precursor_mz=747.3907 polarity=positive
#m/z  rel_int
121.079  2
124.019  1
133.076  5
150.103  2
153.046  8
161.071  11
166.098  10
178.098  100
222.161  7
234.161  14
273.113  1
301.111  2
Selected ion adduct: [2M+H]+. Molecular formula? C19H24FN5O2. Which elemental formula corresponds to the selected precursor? C38H49F2N10O4+. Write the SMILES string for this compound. Cn1cc(C2C(CNC(=O)c3ncccc3F)CC(=O)N2C(C)(C)C)cn1. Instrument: Bruker timsTOF Pro 2. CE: 60 eV. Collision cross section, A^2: 274.7.
